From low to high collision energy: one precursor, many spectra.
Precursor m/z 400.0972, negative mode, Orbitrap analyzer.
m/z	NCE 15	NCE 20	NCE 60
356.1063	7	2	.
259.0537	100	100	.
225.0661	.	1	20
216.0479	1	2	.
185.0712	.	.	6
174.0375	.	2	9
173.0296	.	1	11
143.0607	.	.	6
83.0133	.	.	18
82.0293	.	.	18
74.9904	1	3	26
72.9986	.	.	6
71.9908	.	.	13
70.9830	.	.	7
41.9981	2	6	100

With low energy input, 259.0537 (C13H11N2O2S-) is the prominent product ion; with high energy input, 41.9981 (CNO-) is.
What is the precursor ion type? [M-H]-. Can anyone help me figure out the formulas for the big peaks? 259.0537 C13H11N2O2S-, 225.0661 C13H9N2O2-, 83.0133 C4H3O2-, 82.0293 C4H4NO-, 71.9908 C2H2NS-, 41.9981 CNO-. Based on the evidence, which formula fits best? C19H19N3O5S. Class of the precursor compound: Carboxylic acids and derivatives / Amino acids, peptides, and analogues. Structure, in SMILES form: Cc1onc(-c2ccccc2)c1C(=O)NC1C(=O)N2C1SC(C)(C)C2C(=O)O. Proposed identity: oxacillin.
